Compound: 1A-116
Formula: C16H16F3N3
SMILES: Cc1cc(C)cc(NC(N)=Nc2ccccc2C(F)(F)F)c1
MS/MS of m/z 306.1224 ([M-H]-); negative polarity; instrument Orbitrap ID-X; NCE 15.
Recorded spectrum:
145.0767 100 C9H9N2-
160.0374 22
185.0325 31 C8H4F3N2-
306.1210 31 C16H15F3N3-
